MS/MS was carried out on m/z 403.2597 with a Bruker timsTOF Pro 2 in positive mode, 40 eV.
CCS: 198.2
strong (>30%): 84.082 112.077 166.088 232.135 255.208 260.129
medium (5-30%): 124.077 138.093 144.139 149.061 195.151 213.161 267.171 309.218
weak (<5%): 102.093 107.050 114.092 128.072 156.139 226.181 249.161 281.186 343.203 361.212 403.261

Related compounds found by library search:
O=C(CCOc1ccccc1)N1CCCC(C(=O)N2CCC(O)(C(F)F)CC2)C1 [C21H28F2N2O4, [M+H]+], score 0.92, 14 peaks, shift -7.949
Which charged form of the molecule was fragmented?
[M+H]+
Monoisotopic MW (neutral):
402.2519
From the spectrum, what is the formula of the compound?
C23H34N2O4
Q: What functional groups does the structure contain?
amide, benzene ring, piperidine
Identity:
3-phenoxy-1-{3-[4-(propan-2-yloxy)piperidine-1-carbonyl]piperidin-1-yl}propan-1-one
Candidate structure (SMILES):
CC(C)OC1CCN(C(=O)C2CCCN(C(=O)CCOc3ccccc3)C2)CC1
